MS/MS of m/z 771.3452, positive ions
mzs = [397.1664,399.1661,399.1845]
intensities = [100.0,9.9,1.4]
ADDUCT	[2M+Na]+
FORMULA	C19H26N4O2S
INSTRUMENT	Bruker timsTOF Pro 2
COLLISION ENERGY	20/40/60 eV combined
CCS	267.2
